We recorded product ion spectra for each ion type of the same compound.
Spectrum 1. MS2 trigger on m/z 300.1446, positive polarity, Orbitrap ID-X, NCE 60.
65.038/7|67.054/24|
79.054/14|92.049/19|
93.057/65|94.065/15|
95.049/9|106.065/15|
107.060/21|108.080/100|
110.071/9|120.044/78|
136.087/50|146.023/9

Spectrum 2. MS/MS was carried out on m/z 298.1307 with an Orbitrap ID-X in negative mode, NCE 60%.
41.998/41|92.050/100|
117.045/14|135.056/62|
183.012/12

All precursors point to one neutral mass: 299.1373 from 300.1446 as [M+H]+; 299.1380 from 298.1307 as [M-H]-.
Q: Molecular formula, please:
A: C15H17N5O2
Q: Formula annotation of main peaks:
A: from the [M+H]+ precursor, 136.087 C7H10N3+, 120.044 C7H6NO+, 107.060 C6H7N2+, 93.057 C6H7N+, 67.054 C5H7+
Q: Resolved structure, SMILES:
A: Cn1nnc2c1CC(C(=O)Nc1ccc(C(N)=O)cc1)CC2
